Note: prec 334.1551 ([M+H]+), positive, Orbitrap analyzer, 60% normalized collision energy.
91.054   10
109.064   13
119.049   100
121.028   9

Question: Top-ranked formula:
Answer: C20H19N3O2
Question: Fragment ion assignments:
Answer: 119.049 C8H7O+; 91.054 C7H7+
Question: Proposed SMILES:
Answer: Cc1cccc(C(=O)Nc2ccc(C(=O)n3nc(C)cc3C)cc2)c1
